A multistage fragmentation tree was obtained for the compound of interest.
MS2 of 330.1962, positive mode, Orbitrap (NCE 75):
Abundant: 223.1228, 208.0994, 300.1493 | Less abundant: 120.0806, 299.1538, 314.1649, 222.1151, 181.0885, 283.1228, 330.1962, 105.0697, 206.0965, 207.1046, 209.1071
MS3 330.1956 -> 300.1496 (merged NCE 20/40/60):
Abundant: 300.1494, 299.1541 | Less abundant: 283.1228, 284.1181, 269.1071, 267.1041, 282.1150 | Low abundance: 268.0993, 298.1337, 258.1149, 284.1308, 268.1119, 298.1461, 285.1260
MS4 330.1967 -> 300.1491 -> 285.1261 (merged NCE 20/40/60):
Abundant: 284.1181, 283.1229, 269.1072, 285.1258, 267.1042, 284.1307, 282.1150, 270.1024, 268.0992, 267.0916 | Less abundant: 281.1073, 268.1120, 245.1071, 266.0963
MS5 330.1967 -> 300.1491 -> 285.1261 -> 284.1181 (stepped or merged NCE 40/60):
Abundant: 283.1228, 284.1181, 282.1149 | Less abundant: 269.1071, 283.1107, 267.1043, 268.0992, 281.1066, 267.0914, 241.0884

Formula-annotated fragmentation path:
C22H24N3+ -(C2H6)-> C20H18N3+ -(CH3)-> C19H15N3+ -(H)-> C19H14N3+
Q: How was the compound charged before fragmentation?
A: [M+H]+
Q: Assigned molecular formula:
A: C22H23N3
Q: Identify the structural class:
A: Benzenoids > Benzene and substituted derivatives
Q: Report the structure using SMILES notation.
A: CC1=CC(=C(c2ccc(N)c(C)c2)c2ccc(N)c(C)c2)C=CC1=N
Q: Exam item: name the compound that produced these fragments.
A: new fuchsin free base
